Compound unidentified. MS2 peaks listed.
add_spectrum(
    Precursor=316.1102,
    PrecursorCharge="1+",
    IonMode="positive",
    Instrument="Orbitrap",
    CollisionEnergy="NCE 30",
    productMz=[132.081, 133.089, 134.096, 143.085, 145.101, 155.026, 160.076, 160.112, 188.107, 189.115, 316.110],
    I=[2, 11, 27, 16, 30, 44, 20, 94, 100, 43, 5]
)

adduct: [M+H]+
formula: C18H18ClNO2
smiles: CC(Oc1ccccc1Cl)C(=O)Nc1ccc2c(c1)CCC2
